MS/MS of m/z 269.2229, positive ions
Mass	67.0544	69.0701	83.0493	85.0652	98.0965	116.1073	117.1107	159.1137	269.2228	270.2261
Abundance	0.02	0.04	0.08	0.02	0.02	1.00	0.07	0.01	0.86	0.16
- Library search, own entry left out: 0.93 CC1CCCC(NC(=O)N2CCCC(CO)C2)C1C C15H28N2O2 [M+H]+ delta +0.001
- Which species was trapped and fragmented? [M+H]+
- How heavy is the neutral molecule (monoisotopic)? 268.2151
- Possible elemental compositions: C15H28N2O2 (+2.0 ppm), C8H25FN8O (+7.8 ppm)
- Based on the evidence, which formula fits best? C15H28N2O2
- Top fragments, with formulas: 116.1073 C6H14NO+, 83.0493 C5H7O+, 69.0701 C5H9+
- How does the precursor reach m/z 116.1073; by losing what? C9H15NO
- Canonical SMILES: CCC1(CNC(=O)N(C)CC2CCOC2)CCCC1
- Title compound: 3-[(1-ethylcyclopentyl)methyl]-1-methyl-1-[(oxolan-3-yl)methyl]urea
- Instrument: Bruker timsTOF Pro 2
- CE: stepped 20/40/60 eV
- CCS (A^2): 167.4
